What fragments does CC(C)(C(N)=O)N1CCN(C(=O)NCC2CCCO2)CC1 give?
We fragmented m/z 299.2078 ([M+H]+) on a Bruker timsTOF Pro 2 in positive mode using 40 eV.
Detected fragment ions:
84.082 5 C5H10N+
87.093 5 C4H11N2+
113.072 7 C5H9N2O+
127.124 100 C7H15N2+
153.103 8 C8H13N2O+
171.114 9 C8H15N2O2+
172.145 9 C8H18N3O+
